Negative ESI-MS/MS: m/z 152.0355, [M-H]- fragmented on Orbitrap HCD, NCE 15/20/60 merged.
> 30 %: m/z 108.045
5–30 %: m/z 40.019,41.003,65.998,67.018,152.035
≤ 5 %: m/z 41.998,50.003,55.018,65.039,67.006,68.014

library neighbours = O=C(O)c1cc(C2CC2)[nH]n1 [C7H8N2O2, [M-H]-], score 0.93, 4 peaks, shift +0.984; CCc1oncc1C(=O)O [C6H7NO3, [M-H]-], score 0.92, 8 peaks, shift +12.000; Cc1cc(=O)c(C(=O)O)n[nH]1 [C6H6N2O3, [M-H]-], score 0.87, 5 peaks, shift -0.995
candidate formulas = C7H7NO3 (+1.2 ppm), C5H9F2NS (+2.6 ppm)
formula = C7H7NO3
precursor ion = C7H6NO3-
groups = carboxylic acid
name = 5-Cyclopropylisoxazole-4-carboxylic acid
smiles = O=C(O)c1cnoc1C1CC1
